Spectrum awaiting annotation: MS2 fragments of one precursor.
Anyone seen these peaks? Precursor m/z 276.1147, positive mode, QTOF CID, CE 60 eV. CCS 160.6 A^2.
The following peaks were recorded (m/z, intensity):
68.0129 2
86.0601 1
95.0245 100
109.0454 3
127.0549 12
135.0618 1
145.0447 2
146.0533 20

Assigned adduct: [M+H]+. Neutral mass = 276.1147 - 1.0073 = 275.1074 Da.
Mass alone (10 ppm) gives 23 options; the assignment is C14H14FN3O2, error +1.5 ppm, RDBE 9.
Working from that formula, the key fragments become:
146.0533 C10H7F+, loss of C4H8N3O2
95.0245 C4H3N2O+, loss of C10H12FNO
Explained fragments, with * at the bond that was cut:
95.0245 *C(=O)c1cn[nH]c1
Conclusion: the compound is O=C(c1cn[nH]c1)N1CC(O)CC1c1ccc(F)cc1, formula C14H14FN3O2.
Can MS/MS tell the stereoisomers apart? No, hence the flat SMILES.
